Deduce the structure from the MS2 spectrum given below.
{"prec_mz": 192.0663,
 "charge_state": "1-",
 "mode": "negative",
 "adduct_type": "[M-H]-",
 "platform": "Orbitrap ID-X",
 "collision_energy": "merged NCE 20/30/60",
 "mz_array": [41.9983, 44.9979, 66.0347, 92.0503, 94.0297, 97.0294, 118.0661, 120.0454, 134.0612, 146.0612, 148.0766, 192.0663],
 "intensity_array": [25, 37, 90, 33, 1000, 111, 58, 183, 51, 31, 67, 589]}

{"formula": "C10H11NO3", "rdbe": "6", "smiles": "C1(c2cc(C(=O)O)ccn2)CCCO1"}
